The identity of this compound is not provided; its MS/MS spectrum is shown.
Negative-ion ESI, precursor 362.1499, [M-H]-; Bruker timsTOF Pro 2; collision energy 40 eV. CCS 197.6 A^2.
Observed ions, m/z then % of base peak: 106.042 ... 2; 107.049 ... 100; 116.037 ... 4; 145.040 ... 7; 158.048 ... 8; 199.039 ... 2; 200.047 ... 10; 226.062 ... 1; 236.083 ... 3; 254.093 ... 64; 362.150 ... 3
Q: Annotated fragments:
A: 254.093 C14H12N3O2-, 200.047 C10H6N3O2-, 107.049 C7H7O-
Q: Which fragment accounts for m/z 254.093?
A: C14H12N3O2-
Q: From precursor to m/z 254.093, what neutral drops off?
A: C7H8O
Q: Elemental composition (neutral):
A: C21H21N3O3
Q: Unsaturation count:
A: 13
Q: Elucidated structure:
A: Cc1ccc(OC2CCN(C(=O)c3n[nH]c4ccccc4c3=O)CC2)cc1
